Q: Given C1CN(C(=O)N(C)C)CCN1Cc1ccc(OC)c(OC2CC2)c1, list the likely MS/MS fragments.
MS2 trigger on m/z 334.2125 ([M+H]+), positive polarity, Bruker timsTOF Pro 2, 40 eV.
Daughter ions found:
177.092   100%, 117.071   25%, 115.055   13%, 145.065   12%, 91.055   11%, 108.058   11%, 121.066   11%, 107.050   9%, 134.074   7%, 90.047   3%, 149.097   3%, 127.055   2%
